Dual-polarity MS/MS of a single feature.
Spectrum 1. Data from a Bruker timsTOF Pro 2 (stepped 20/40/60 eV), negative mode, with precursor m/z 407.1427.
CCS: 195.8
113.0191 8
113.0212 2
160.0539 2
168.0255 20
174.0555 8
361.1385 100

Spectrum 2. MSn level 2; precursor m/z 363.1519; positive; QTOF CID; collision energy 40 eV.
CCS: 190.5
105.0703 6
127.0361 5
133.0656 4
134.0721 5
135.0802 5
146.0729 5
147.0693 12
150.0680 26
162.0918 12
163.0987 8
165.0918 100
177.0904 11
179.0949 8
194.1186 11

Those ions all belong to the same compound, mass 362.1445 from 407.1427 as [M+HCOO]-, 362.1446 from 363.1519 as [M+H]+.
Formula: C19H20F2N2O3
Fragments: from the [M+HCOO]- precursor, 361.1385 C19H19F2N2O3-, 174.0555 C10H8NO2-
Name: N-[(3,5-difluorophenyl)methyl]-6,7-dimethoxy-1,2,3,4-tetrahydroisoquinoline-2-carboxamide
Smiles: COc1cc2c(cc1OC)CN(C(=O)NCc1cc(F)cc(F)c1)CC2
